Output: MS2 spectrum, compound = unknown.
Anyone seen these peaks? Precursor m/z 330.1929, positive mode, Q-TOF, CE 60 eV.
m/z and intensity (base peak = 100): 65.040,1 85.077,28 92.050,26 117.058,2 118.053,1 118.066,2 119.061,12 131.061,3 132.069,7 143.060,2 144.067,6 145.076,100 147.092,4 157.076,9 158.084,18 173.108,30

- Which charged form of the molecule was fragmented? [M+H]+
- Fragment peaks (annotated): 173.108 C11H13N2+, 145.076 C9H9N2+, 85.077 C4H9N2+
- Determine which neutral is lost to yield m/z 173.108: C6H11N3O2
- Which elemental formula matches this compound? C17H23N5O2
- Calculate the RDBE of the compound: 9
- Enter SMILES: CCn1c(C(C)NC(=O)CN2CCNCC2=O)nc2ccccc21
- Name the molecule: N-[1-(1-ethyl-1H-1,3-benzodiazol-2-yl)ethyl]-2-(2-oxopiperazin-1-yl)acetamide
